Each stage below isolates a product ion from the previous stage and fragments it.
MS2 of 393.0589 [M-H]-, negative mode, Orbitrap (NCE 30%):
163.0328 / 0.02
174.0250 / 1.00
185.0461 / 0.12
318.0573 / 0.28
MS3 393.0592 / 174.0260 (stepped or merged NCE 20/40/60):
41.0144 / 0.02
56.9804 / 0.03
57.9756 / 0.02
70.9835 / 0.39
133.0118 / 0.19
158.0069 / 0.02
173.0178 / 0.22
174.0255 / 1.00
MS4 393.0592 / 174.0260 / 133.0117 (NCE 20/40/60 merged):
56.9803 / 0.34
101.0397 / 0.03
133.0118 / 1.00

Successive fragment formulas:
C18H13N6OS2-, minus C9H7N4OS gives C9H6N2S-, minus CHN2 gives C8H5S-
Q: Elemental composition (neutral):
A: C18H14N6OS2
Q: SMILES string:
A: CSc1nnnn1-c1ccc(C(=O)Nc2nc(-c3ccccc3)cs2)cc1
